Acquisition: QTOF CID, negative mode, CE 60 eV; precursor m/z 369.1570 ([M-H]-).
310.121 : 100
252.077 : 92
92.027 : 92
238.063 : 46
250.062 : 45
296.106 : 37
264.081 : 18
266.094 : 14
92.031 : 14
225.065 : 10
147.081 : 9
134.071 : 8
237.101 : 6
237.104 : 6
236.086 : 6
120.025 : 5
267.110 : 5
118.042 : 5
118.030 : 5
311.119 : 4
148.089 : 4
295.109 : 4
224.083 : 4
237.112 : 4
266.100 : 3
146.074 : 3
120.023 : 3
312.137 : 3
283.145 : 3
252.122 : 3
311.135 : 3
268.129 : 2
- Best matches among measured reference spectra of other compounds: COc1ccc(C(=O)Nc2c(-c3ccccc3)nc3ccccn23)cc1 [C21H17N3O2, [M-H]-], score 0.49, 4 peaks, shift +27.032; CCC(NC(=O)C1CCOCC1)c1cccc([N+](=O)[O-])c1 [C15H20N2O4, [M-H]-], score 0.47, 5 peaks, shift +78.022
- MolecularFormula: C19H22N4O4
- Determine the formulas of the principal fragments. 310.121 C17H16N3O3-, 252.077 C14H10N3O2-, 238.063 C13H8N3O2-
- Output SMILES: Cc1nc(N2CCOCC2)ccc1NC(=O)c1ccc(OCC(N)=O)cc1
